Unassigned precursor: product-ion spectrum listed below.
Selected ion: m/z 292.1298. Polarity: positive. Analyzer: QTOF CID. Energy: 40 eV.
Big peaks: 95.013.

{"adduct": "[M+H]+", "neutral_mass": "291.1219", "precursor_ion": "C14H18N3O4+", "fragments": "95.013 C5H3O2+", "formula": "C14H17N3O4", "rdbe": "8", "groups": "amide, morpholine, furan", "smiles": "CC(C)c1nnc(C2COCCN2C(=O)c2ccoc2)o1"}
